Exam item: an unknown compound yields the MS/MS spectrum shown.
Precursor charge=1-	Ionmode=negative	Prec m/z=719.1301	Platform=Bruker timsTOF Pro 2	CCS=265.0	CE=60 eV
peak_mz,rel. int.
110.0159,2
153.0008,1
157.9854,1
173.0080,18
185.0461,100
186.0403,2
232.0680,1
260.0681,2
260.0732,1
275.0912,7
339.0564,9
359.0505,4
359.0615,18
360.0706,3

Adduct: [2M-H]-
Neutral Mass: 360.0692
Precursor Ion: C32H25F2N8O6S2-
Fragments: 173.0080 C7H6FO2S-
Formula: C16H13FN4O3S
Rdbe: 12
Groups: amide, sulfone, benzene ring, aryl fluoride
Smiles: CS(=O)(=O)c1ccc(F)c(C(=O)Nc2cccc(-c3nnc[nH]3)c2)c1
Name: 2-fluoro-5-methanesulfonyl-N-[3-(4H-1,2,4-triazol-3-yl)phenyl]benzamide
